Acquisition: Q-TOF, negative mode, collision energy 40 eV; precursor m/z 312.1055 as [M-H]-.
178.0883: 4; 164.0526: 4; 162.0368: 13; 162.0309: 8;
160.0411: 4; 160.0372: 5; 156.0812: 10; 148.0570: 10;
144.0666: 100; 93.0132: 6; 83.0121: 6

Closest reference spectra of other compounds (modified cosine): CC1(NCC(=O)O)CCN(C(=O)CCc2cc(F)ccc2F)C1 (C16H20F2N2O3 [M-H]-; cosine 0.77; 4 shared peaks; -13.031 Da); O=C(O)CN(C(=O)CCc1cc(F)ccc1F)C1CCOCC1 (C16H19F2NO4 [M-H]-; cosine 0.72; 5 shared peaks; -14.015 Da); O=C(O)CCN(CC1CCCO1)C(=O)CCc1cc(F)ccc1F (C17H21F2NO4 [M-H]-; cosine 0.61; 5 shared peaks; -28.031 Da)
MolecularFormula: C15H17F2NO4
Report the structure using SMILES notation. O=C(O)CC1COCCN1C(=O)CCc1cccc(F)c1F
What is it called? 2-{4-[3-(2,3-difluorophenyl)propanoyl]morpholin-3-yl}acetic acid
